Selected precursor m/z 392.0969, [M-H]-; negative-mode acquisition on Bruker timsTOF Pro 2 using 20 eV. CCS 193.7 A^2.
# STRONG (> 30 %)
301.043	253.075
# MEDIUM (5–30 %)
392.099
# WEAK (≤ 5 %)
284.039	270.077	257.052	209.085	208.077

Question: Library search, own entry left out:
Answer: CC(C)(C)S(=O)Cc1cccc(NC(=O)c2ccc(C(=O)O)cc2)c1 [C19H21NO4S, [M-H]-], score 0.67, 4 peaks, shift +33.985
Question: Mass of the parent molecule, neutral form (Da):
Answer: 393.1035
Question: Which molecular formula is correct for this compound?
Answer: C22H19NO4S
Question: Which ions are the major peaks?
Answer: 301.043 C15H11NO4S-, 284.039 C15H10NO3S-, 253.075 C15H11NO3-
Question: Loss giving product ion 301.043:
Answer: C7H7
Question: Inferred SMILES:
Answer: c1c(CS(=O)Cc2ccccc2)cccc1NC(=O)c1cccc(C(=O)O)c1
